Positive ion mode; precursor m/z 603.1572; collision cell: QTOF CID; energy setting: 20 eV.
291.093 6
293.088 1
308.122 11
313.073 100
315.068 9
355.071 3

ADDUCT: [2M+Na]+
FORMULA: C13H14N4O2S
